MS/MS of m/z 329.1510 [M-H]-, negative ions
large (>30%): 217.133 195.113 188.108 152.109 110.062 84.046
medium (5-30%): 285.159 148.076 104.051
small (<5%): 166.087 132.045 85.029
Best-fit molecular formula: C18H22N2O4. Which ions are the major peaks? 217.133 C13H17N2O-, 195.113 C10H15N2O2-, 188.108 C12H14NO-, 152.109 C9H14NO-, 148.076 C9H10NO-, 110.062 C6H8NO-, 104.051 C7H6N-, 84.046 C4H6NO-. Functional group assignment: carboxylic acid, amide, benzene ring, piperidine. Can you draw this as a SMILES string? O=C(O)c1ccc(CNC(=O)C2CCCN(C(=O)C3CC3)C2)cc1. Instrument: Bruker timsTOF Pro 2. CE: 40 eV. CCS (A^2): 184.2.
